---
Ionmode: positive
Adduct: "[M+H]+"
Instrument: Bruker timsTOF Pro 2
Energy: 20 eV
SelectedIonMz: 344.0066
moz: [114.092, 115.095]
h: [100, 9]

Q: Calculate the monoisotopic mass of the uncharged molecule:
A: 342.9990
Q: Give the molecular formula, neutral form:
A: C12H14BrN3O2S
Q: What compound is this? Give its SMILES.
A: C=CCN(CCO)Cc1nc(-c2cc(Br)cs2)no1
